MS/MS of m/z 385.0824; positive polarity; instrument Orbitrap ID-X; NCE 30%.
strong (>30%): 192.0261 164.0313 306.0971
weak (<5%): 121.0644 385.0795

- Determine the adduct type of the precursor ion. [M+H]+
- Neutral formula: C17H15F3N2O3S
- How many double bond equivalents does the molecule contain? 10
- Compound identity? 7-methanesulfonyl-1-[5-(trifluoromethyl)pyridine-2-carbonyl]-1,2,3,4-tetrahydroquinoline
- SMILES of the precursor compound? CS(=O)(=O)c1ccc2c(c1)N(C(=O)c1ccc(C(F)(F)F)cn1)CCC2
